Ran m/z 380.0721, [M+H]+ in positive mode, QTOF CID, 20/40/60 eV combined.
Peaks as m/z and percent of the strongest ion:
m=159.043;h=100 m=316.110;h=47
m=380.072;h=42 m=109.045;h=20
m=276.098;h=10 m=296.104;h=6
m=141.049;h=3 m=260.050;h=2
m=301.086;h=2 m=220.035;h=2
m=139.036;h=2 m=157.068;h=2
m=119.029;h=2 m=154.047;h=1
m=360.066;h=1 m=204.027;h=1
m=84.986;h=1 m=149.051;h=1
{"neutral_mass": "379.0636", "fragments": "141.049 C6H9N2S+", "formula": "C14H16F3N3O2S2", "smiles": "CC(C)(C)c1nnc(NS(=O)(=O)Cc2ccccc2C(F)(F)F)s1"}
